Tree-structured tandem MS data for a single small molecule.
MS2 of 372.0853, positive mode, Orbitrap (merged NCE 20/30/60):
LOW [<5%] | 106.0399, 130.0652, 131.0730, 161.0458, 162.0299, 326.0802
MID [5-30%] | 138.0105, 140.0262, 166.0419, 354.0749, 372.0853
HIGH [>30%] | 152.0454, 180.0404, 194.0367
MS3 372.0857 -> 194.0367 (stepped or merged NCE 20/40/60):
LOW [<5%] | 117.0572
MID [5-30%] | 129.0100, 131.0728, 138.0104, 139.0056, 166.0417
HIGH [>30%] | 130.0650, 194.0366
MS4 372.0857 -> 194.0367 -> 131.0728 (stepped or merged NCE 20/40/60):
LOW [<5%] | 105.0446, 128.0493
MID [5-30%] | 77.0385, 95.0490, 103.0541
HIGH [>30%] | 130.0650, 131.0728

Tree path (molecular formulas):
C17H15ClN5O3+ -(C7H6N4O2)-> C10H9ClNO+ -(CClO)-> C9H9N+
- Ionization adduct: [M+H]+
- What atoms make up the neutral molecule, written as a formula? C17H14ClN5O3
- Suggested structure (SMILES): c1(=O)[nH]c2ccc(C(=O)NC3CCN(c4cccc(Cl)c4)C3=O)nc2[nH]1
